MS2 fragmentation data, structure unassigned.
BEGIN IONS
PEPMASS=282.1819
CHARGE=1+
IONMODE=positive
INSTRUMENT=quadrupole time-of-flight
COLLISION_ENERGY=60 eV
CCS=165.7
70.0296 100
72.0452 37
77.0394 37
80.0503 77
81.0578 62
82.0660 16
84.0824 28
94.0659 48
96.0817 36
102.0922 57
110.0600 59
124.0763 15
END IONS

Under [M+H]+, neutral M equals 282.1819 - 1.0073 = 281.1746 Da.
Within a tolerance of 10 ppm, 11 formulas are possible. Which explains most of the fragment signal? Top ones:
C14H23N3O3 +2.4 ppm, 100%
C8H24N7O2P +6.1 ppm, 69%
C12H20FN7 -6.4 ppm, 76%
C14H23F4N -7.3 ppm, 25%
The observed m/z 70.0296 matches C3H4NO+, which is contained in C14H23N3O3 and absent from C12H20FN7.
Formula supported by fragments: C14H23N3O3, +2.4 ppm, RDBE 5.
Subformula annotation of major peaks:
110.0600 C6H8NO+, loss of C8H16N2O2
102.0922 C5H12NO+, loss of C9H12N2O2
81.0578 C5H7N+, loss of C9H17N2O3
80.0503 C5H6N+, loss of C9H18N2O3
70.0296 C3H4NO+, loss of C11H20N2O2
The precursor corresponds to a C14H23N3O3 species with structure Cc1noc(C)c1C(C)CNC(=O)N1CCOCC1C.
